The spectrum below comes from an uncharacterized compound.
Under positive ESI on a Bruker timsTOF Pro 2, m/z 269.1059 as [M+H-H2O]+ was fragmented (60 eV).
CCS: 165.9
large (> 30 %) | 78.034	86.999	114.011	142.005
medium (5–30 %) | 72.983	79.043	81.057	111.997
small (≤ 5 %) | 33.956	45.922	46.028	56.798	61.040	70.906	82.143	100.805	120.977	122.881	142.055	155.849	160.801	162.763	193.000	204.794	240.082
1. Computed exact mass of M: 286.1084
2. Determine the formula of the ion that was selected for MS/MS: C13H18ClN2O2+
3. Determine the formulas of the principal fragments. 142.005 C6H5ClNO+; 114.011 C5H5ClN+; 78.034 C5H4N+
4. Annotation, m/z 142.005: C6H5ClNO+
5. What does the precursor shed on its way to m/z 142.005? C7H13NO
6. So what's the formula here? C13H19ClN2O3
7. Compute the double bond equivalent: 5
8. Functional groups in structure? carboxylic acid, amide, aryl chloride
9. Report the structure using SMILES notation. CCC(CC)(CNC(=O)c1cc(Cl)cn1C)C(=O)O
